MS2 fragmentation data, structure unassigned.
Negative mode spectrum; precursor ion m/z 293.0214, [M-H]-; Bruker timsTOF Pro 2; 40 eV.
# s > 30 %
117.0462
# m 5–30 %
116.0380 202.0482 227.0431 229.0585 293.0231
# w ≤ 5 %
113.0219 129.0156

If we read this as [M-H]-, the neutral should be 293.0214 + 1.0073 = 294.0287 Da.
Accurate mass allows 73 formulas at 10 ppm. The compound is C13H8F2N2O2S (+4.2 ppm, 10 rings plus double bonds).
Main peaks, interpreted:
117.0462 C7H5N2-, loss of C6H2F2O2S
116.0380 C7H4N2-, loss of C6H3F2O2S
113.0219 C6H3F2-, loss of C7H4N2O2S
Putative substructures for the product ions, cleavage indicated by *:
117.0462 *Nc1ccccc1C#N
116.0380 *Nc1ccccc1C#N
113.0219 *c1ccc(F)c(F)c1
Final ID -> N#Cc1ccccc1NS(=O)(=O)c1ccc(F)c(F)c1 | C13H8F2N2O2S
